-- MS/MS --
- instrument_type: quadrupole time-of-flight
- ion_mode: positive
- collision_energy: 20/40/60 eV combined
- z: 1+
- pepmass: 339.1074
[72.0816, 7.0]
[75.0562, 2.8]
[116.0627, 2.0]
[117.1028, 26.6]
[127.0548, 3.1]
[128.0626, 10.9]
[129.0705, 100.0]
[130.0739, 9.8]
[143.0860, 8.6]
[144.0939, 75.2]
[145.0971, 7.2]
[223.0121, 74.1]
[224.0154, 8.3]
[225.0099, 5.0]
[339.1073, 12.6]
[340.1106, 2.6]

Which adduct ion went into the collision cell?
[M+H]+
What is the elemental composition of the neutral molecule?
C16H23BrN2O
MS2 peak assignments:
223.0121 C11H12Br+, 144.0939 C11H12+, 143.0860 C11H11+, 129.0705 C10H9+, 128.0626 C10H8+, 117.1028 C5H13N2O+, 72.0816 C4H10N+
Functional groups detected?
amide; secondary amine; benzene ring; aryl bromide
What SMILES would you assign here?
CC(C)NCC(=O)NC1CCCCc2cc(Br)ccc21
